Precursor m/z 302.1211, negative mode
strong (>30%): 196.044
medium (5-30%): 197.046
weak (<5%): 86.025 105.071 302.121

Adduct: [M-H]-
Give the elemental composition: C17H21NO2S
Give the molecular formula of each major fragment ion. 196.044 C9H10NO2S-; 86.025 C3H4NO2-
Groups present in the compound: amide, alcohol, benzene ring, thiophene
Best-matching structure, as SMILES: CC(c1ccccc1)C(C)(O)C(=O)NCCc1cccs1
Which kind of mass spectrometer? Bruker timsTOF Pro 2
Energy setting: 20 eV
CCS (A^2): 175.8
